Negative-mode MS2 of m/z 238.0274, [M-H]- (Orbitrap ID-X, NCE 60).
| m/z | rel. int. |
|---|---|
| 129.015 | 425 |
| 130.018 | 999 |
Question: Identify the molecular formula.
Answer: C11H10ClNO3
Question: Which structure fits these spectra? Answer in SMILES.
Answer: O=C(O)c1cc(N2CCCC2=O)ccc1Cl
Question: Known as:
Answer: 2-CHLORO-5-(2-OXOPYRROLIDIN-1-YL)BENZOIC ACID
